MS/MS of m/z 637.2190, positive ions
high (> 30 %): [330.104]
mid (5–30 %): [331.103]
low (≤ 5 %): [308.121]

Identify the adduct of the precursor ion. [2M+Na]+. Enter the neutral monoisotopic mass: 307.1155. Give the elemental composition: C15H18FN3OS. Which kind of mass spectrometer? Bruker timsTOF Pro 2. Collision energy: stepped 20/40/60 eV.
